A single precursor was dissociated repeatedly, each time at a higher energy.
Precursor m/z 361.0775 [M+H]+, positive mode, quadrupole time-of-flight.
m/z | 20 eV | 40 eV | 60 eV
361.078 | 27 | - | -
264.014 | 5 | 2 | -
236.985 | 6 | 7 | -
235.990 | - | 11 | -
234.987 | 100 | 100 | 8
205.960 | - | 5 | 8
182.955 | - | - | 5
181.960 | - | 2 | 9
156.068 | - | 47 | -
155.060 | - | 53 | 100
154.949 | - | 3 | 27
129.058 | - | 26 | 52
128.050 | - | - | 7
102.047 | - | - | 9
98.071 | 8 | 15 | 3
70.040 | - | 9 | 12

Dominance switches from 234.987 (C10H8BrN2+) to 155.060 (C10H7N2+) across the collision energy range.
Top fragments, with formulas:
234.987 C10H8BrN2+; 156.068 C10H8N2+; 155.060 C10H7N2+; 154.949 C6H4Br+; 98.071 C4H8N3+; 70.040 C2H4N3+
What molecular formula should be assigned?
C15H17BrN6
Resolved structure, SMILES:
n1ncc(CNCc2cnn(-c3ccc(Br)cc3)c2)n1CC
